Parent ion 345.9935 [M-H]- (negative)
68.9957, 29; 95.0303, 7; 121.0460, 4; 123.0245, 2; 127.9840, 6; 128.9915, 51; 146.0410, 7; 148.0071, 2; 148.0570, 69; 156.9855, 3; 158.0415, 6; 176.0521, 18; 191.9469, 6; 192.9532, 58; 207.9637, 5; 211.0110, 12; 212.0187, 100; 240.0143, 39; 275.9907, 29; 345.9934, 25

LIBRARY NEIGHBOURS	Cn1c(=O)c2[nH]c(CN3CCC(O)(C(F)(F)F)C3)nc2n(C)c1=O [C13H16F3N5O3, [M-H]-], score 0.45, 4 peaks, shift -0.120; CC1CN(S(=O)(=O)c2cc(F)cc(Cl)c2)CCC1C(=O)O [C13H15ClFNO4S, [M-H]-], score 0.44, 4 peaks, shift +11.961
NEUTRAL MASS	347.0006
CANDIDATE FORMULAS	C11H10ClF4NO3S (+0.5 ppm), C8H14ClN3O6S2 (-1.4 ppm), C12H3ClF5N5 (+3.1 ppm), C10H9ClF3NO7 (-3.4 ppm), C12H6ClN7O2S (+4.5 ppm); 111 CHNOPSFCl formulas within 10 ppm
FORMULA	C11H10ClF4NO3S
FRAGMENTS	240.0143 C10H7FNO3S-, 212.0187 C9H7FNO2S-, 192.9532 C6H3ClFO2S-, 128.9915 C6H3ClF-, 68.9957 CF3-
SMILES	O=S(=O)(NC1(C(F)(F)F)CCOC1)c1ccc(F)cc1Cl
INSTRUMENT	Bruker timsTOF Pro 2
COLLISION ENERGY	40 eV
CCS	159.7
